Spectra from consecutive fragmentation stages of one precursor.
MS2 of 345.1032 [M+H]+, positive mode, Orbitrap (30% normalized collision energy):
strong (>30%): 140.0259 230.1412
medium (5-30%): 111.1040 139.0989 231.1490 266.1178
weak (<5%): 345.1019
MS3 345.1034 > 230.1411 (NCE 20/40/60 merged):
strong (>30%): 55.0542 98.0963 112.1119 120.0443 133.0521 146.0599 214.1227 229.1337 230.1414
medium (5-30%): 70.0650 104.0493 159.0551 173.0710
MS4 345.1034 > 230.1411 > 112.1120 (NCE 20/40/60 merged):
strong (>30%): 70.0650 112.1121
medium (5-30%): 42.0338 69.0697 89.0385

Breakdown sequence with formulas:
C15H22ClN2O3S+ -(CH4ClO2S)-> C14H18N2O+ -(C7H4NO)-> C7H14N+
formula: C15H21ClN2O3S
smiles: CC1CCN(C(=O)CN(c2ccccc2Cl)S(C)(=O)=O)CC1
